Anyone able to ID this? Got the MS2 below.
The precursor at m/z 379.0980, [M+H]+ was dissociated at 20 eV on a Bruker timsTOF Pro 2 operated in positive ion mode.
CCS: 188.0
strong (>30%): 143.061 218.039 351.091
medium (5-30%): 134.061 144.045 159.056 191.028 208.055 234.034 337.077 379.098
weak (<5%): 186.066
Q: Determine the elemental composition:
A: C18H14N6O2S
Q: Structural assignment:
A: COc1ccc(-c2nsc(NC(=O)c3ccccc3-n3ccnn3)n2)cc1
